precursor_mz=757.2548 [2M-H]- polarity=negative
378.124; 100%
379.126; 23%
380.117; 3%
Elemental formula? C16H21N5O4S. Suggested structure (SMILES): O=S(=O)(c1ccc2[nH]c(=O)[nH]c2c1)N1CCN(CC(=O)NC2CC2)CC1. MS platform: Bruker timsTOF Pro 2. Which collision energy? stepped 20/40/60 eV. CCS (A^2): 260.9.
